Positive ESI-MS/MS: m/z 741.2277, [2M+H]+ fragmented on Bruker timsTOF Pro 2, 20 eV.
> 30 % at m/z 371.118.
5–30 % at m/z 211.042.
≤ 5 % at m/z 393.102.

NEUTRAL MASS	370.1100
FORMULA	C18H18N4O3S
FRAGMENTS	371.118 C18H19N4O3S+, 211.042 C10H11O3S+
GROUPS	amide, sulfone, benzene ring
NAME	2-(propane-1-sulfonyl)-N-[3-(4H-1,2,4-triazol-3-yl)phenyl]benzamide
SMILES	CCCS(=O)(=O)c1ccccc1C(=O)Nc1cccc(-c2nnc[nH]2)c1
